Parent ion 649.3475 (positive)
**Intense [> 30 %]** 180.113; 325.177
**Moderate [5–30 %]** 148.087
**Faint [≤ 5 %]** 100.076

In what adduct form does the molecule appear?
[2M+H]+
What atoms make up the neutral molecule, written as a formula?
C17H20N6O
Functional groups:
methoxy, tertiary amine, pyridine, pyrrolidine, imidazole, pyrazole
What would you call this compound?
3-{2-[(2S,4R)-4-methoxy-1-[(1H-pyrazol-5-yl)methyl]pyrrolidin-2-yl]-1H-imidazol-4-yl}pyridine
Write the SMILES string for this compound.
COC1CC(c2nc(-c3cccnc3)c[nH]2)N(Cc2ccn[nH]2)C1
Instrument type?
Bruker timsTOF Pro 2
CE:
20/40/60 eV combined
CCS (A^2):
267.2
